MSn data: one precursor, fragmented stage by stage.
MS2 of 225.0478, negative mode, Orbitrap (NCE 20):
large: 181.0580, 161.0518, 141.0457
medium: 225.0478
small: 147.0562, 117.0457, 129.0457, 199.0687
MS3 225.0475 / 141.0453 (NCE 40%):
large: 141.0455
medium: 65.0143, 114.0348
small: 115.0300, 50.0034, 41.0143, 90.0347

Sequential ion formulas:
C10H7F2N2O2-, minus CH2F2O2 gives C9H5N2-
Q: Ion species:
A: [M-H]-
Q: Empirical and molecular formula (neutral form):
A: C10H8F2N2O2
Q: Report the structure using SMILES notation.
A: Cn1c(C(F)(F)C(=O)O)nc2ccccc21
